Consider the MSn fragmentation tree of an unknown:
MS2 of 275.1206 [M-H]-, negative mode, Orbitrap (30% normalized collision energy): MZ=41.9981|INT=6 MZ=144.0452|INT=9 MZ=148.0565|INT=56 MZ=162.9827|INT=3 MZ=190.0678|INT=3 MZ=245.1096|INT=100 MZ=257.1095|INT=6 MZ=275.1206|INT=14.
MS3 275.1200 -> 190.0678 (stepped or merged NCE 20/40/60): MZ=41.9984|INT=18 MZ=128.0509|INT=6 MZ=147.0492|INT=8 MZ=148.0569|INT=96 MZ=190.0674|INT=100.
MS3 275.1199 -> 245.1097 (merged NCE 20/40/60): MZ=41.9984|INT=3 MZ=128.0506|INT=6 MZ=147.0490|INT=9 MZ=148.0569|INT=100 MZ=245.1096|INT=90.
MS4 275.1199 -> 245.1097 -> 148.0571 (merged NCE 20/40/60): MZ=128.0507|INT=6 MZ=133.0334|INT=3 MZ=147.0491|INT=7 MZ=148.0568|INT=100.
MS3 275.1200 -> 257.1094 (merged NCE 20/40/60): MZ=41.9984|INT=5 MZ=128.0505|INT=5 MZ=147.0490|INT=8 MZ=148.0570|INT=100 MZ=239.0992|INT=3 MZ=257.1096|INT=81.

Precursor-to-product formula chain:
C15H16FN2O2- -(CH2O)-> C14H14FN2O- -(C5H7NO)-> C9H7FN-
C15H16FN2O2- -(H2O)-> C15H14FN2O-
FORMULA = C15H17FN2O2
SMILES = Cc1cc(F)cc2[nH]c(C(=O)NC3(CCO)CC3)cc12
